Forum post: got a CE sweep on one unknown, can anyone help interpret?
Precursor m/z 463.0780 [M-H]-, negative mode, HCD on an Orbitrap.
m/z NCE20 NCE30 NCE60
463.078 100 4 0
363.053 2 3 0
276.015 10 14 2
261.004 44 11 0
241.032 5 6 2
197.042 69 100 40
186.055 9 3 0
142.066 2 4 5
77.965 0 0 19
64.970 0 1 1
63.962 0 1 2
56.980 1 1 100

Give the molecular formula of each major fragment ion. 276.015 C13H10NO2S2-, 261.004 C13H9O2S2-, 77.965 NO2S-. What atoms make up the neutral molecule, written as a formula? C24H20N2O4S2. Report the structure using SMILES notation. Cc1ccc(C#Cc2ccc(S(=O)(=O)NC(Cc3c[nH]c4ccccc34)C(=O)O)s2)cc1.
